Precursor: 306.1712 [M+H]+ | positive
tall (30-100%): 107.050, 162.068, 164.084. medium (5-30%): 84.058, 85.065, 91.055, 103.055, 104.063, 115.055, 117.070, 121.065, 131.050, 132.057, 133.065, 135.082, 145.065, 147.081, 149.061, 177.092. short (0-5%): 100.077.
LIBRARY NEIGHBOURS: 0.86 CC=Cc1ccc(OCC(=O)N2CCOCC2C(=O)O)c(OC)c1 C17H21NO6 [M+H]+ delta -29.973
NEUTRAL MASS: 305.1627
CANDIDATE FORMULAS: C15H28FNS2 (-2.6 ppm), C17H23NO4 (+4.0 ppm), C15H20FN5O (-4.1 ppm), C15H25F2NOS (+4.7 ppm), C12H24ClN5O2 (+6.8 ppm); 19 CHNOPSFCl formulas within 10 ppm
FORMULA: C17H23NO4
FRAGMENTS: 177.092 C11H13O2+, 164.084 C10H12O2+, 162.068 C10H10O2+, 149.061 C9H9O2+, 131.050 C9H7O+, 121.065 C8H9O+, 107.050 C7H7O+, 104.063 C8H8+
SMILES: CC=Cc1ccc(OCC(=O)NCC2CCCO2)c(OC)c1
INSTRUMENT: Bruker timsTOF Pro 2
COLLISION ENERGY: 40 eV
CCS: 175.2
